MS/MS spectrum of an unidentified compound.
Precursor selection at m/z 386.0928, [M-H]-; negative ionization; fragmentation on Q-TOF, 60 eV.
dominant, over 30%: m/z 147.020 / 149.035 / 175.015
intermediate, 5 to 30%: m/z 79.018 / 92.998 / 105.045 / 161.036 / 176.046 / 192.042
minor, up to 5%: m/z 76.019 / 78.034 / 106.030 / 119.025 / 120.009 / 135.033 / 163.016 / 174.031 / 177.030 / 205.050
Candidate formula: C19H18ClN3O4. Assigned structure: Cc1oc2nc[nH]c(=O)c2c1C(=O)N1CC(CO)C(c2ccc(Cl)cc2)C1.
